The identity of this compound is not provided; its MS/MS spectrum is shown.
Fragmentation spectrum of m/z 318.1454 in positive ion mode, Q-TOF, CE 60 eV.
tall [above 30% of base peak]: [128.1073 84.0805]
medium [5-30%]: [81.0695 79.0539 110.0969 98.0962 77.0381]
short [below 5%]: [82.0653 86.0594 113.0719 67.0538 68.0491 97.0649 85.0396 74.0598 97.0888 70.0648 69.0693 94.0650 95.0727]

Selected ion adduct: [M+H]+. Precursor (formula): C16H20N3O4+. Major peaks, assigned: 128.1073 C7H14NO+; 84.0805 C5H10N+; 81.0695 C6H9+. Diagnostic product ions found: 84.0805 = tetrahydropyridinium (piperidine type); 77.0381 = phenyl. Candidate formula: C16H19N3O4. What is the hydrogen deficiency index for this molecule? 9. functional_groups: alcohol, tertiary amine, benzene ring, piperidine. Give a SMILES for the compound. OCC1CCCCN1Cc1nc(-c2ccc3c(c2)OCO3)no1.
